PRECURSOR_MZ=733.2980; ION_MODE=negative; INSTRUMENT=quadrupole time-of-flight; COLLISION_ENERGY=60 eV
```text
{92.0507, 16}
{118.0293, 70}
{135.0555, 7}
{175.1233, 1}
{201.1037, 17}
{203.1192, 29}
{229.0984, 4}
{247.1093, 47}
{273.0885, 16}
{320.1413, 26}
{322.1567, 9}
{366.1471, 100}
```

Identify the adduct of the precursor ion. [2M-H]-
Elemental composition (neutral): C20H21N3O4
Formula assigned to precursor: C40H41N6O8-
Which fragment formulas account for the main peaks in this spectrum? 366.1471 C20H20N3O4-, 320.1413 C19H18N3O2-, 273.0885 C14H13N2O4-, 247.1093 C13H15N2O3-, 203.1192 C12H15N2O-, 201.1037 C12H13N2O-, 118.0293 C7H4NO-, 92.0507 C6H6N-
Please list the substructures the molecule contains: carboxylic acid; amide; benzene ring; pyridine; piperidine
Can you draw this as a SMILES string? O=C(Cc1cccnc1)Nc1cccc(C(=O)N2CCCCC2C(=O)O)c1
